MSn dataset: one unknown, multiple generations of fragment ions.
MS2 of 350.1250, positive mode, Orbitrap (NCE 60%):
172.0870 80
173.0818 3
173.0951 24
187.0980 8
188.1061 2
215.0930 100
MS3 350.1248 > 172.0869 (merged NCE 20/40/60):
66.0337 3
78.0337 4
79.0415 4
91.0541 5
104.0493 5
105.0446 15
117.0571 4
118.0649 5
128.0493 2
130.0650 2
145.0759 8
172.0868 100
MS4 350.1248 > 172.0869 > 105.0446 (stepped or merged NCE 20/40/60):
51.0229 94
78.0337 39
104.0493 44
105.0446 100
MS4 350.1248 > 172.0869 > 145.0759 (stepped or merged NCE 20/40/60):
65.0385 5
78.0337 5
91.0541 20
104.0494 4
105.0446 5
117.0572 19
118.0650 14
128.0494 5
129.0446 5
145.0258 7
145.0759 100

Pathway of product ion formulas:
C18H16N5O3+ -(C8H6N2O3)-> C10H10N3+ -(CHN)-> C9H9N2+
Which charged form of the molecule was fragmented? [M+H]+. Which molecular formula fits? C18H15N5O3. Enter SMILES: Cn1nc(-c2ccncc2)cc1CNC(=O)c1cc(-c2ccco2)on1.
